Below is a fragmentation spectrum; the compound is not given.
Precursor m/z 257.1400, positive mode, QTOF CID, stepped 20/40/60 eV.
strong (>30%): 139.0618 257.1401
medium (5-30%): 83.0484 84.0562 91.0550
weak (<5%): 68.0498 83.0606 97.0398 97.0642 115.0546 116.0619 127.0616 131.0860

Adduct [M+H]+ -> M = 257.1400 - 1.0073 = 256.1327 Da
Considering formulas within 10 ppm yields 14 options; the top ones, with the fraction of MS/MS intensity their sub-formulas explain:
C14H16N4O +1.2 ppm, 100%
C11H17FN4O2 -3.2 ppm, 99%
C12H21N2O2P -5.2 ppm, 99%
C13H21ClN2O -5.9 ppm, 94%
C7H13FN10 +7.2 ppm, 100%
Tie-break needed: C14H16N4O = C7H13FN10 on fragment coverage. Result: C14H16N4O (+1.2 ppm, RDBE 9).
Formulas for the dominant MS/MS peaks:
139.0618 C5H7N4O+, loss of C9H10
131.0860 C10H11+, loss of C4H6N4O
91.0550 C7H7+, loss of C7H10N4O; benzyl/tropylium
84.0562 C3H6N3+, loss of C11H11NO
83.0484 C5H7O+, loss of C9H10N4
Fragment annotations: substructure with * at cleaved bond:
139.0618 *CN(*)C(=O)c1cnnn1C
131.0860 *CCC(*)Cc1ccccc1
91.0550 *Cc1ccccc1
84.0562 *c1cnnn1C
Pretty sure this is Cn1nncc1C(=O)N1CCC1Cc1ccccc1 - formula checks out as C14H16N4O.
